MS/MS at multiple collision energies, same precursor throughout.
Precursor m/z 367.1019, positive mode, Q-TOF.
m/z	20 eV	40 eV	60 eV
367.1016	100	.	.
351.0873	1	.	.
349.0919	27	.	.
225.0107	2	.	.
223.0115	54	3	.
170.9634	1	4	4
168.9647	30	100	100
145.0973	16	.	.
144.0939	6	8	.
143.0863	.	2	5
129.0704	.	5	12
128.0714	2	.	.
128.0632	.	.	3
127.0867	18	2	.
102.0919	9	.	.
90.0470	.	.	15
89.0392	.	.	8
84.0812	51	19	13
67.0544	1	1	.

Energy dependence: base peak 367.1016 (C17H24BrN2O2+) at low CE -> 168.9647 (C7H6Br+) at high CE.
Adduct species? [M+H]+. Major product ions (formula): 349.0919 C17H22BrN2O+; 223.0115 C11H12Br+; 168.9647 C7H6Br+; 145.0973 C6H13N2O2+; 127.0867 C6H11N2O+; 84.0812 C5H10N+. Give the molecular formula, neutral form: C17H23BrN2O2. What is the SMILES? CC1(O)CCN(C(=O)NC(c2ccc(Br)cc2)C2CCC2)C1.
